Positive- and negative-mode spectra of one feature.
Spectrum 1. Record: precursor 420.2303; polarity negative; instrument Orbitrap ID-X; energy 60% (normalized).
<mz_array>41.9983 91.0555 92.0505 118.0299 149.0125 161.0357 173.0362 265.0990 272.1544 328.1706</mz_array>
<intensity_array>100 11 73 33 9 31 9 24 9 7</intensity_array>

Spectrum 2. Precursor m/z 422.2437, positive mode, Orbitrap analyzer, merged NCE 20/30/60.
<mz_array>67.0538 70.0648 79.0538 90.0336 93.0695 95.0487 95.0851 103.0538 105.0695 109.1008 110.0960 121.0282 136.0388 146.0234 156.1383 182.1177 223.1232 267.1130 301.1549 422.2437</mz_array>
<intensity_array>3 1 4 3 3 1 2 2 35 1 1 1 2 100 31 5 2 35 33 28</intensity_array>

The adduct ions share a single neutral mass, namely 421.2376 from 420.2303 as [M-H]-, 421.2364 from 422.2437 as [M+H]+.
1. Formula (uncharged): C25H31N3O3
2. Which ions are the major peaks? from the [M-H]- precursor, 265.0990 C16H13N2O2-; 161.0357 C8H5N2O2-; 118.0299 C7H4NO-; 92.0505 C6H6N-; 41.9983 CNO-
3. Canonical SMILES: N(CCc1ccccc1)C(=O)c1ccc(NC(=O)N2CCC(C3CCOCC3)C2)cc1
